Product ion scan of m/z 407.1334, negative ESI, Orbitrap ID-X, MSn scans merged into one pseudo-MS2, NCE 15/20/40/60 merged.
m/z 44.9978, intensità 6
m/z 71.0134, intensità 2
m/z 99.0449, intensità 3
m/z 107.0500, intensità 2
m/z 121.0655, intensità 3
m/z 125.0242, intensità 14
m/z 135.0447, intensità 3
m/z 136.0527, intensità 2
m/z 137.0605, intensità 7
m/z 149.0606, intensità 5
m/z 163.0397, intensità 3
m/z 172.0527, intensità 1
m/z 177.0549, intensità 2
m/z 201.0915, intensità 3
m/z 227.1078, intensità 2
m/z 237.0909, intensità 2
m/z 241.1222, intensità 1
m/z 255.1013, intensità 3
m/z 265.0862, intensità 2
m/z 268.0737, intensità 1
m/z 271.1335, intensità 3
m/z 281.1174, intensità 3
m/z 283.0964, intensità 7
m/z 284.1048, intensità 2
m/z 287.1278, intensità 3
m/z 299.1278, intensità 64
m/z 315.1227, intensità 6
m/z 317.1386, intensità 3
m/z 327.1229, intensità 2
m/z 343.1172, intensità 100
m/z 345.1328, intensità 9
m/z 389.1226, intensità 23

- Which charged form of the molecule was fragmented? [M-H]-
- Formulas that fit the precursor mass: C24H22ClFN2O (+0.5 ppm), C20H24O9 (-3.3 ppm), C12H25FN2O12 (+3.7 ppm); 89 CHNOPSFCl formulas within 5 ppm
- What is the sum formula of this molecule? C20H24O9
- Which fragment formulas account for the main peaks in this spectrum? 389.1226 C20H21O8-; 345.1328 C19H21O6-; 343.1172 C19H19O6-; 299.1278 C18H19O4-; 125.0242 C6H5O3-
- How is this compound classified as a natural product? Terpenoids; Triterpenoids; Quassinoids
- Which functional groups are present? lactone; ketone; alcohol
- Identified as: Eurycomanone
- Enter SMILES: C=C1C(O)C2(O)OCC34C(CC5C(C)=CC(=O)C(O)C5(C)C23)OC(=O)C(O)C14O
- In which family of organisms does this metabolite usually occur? Simaroubaceae
